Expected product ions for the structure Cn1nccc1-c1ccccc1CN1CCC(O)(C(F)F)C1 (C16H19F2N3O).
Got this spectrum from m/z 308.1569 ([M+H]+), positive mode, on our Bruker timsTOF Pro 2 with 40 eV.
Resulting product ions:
mz,intensity,formula
171.0919,100,C11H11N2+
144.0810,62,C10H10N+
115.0546,23,C9H7+
130.0654,21,C9H8N+
143.0730,21,C10H9N+
142.0656,10,C10H8N+
156.0683,10,C10H8N2+
154.0653,8,C11H8N+
103.0547,8,C8H7+
155.0622,7,
128.0599,6,
140.0499,6,C10H6N+
117.0679,6,
127.0546,5,C10H7+
